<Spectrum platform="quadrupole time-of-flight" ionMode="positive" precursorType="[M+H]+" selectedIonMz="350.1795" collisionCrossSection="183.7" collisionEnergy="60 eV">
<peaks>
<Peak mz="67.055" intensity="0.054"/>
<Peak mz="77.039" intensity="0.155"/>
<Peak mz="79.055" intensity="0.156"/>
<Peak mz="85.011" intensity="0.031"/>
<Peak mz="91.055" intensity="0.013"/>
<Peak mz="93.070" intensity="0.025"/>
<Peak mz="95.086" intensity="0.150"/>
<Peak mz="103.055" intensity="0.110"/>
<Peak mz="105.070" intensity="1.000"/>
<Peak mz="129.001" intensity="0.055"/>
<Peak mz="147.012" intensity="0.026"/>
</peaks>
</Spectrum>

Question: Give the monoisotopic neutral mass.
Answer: 349.1712
Question: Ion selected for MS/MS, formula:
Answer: C19H28NO3S+
Question: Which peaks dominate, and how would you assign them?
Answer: 129.001 C5H5O2S+, 105.070 C8H9+, 103.055 C8H7+, 95.086 C7H11+, 85.011 C4H5S+, 79.055 C6H7+, 77.039 C6H5+, 67.055 C5H7+
Question: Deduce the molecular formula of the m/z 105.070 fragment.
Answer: C8H9+
Question: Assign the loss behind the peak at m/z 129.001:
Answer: C14H23NO
Question: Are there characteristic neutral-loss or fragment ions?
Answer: 77.039 = phenyl
Question: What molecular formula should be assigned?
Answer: C19H27NO3S
Question: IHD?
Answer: 7
Question: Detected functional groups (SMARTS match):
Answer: amide, benzene ring
Question: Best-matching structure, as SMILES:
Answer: Cc1ccccc1C1(CNC(=O)C2CCS(=O)(=O)C2)CCCCC1
